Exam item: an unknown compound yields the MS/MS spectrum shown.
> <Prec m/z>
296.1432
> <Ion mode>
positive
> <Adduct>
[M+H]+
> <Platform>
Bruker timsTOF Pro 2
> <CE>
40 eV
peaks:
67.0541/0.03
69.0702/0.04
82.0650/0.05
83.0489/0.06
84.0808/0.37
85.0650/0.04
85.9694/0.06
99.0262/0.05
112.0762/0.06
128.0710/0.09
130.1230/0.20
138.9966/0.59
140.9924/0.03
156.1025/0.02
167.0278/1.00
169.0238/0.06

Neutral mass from [M+H]+: 296.1432 - 1.0073 = 295.1359 Da.
A 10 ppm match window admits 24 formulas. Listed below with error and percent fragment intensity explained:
C14H21N3O2S +1.6 ppm, 97%
C13H23ClFNO3 +3.0 ppm, 93%
C12H23FNO4P +3.6 ppm, 93%
C9H22ClN7S +4.5 ppm, 78%
C14H21N3O2S was retained as the molecular formula: +1.6 ppm, RDBE 6, best fragment agreement.
What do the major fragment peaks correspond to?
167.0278 C7H7N2OS+, loss of C7H15NO
138.9966 C5H3N2OS+, loss of C9H19NO
130.1230 C7H16NO+, loss of C7H6N2OS
128.0710 C6H10NO2+, loss of C8H12N2S
84.0808 C5H10N+, loss of C9H12N2O2S
The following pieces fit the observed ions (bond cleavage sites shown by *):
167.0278 *C(=O)Nc1nc(C2CC2)cs1
130.1230 *N1CCC(COCC)C1
128.0710 *OCC1CCN(C(*)=O)C1
84.0808 *CC1CCN(*)C1
Result: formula C14H21N3O2S, SMILES CCOCC1CCN(C(=O)Nc2nc(C3CC3)cs2)C1
